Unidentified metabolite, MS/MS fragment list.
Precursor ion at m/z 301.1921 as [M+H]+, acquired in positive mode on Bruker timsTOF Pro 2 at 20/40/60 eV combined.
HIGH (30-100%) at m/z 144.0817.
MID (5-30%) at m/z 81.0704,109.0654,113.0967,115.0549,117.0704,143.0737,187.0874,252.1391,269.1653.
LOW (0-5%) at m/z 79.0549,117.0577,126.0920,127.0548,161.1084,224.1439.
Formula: C18H24N2O2
Smiles: COC1(C(=O)NCCc2c[nH]c3ccccc23)CCCCC1
Name: N-[2-(1H-indol-3-yl)ethyl]-1-methoxycyclohexane-1-carboxamide
